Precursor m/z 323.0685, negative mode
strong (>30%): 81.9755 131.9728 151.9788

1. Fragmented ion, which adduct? [M-H]-
2. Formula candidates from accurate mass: C12H15F3N2O3S (+0.7 ppm), C14H19ClF2O2S (-1.4 ppm), C14H16N2O5S (-6.8 ppm); 86 CHNOPSFCl formulas within 10 ppm
3. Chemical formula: C12H15F3N2O3S
4. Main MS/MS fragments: 151.9788 C4HF3NS-, 131.9728 C4F2NS-, 81.9755 C3NS-
5. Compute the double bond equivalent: 5
6. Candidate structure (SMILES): CCC(NC(=O)C1COCCO1)c1nc(C(F)(F)F)cs1
7. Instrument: Bruker timsTOF Pro 2
8. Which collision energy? 40 eV
9. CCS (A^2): 169.3
